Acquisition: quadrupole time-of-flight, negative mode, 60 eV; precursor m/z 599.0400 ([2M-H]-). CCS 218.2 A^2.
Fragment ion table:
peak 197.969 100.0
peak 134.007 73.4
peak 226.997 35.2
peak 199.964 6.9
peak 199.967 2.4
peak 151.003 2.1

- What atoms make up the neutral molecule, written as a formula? C11H12N2O4S2
- Give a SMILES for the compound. CC(C(=O)O)N(C)S(=O)(=O)c1ccc2ncsc2c1
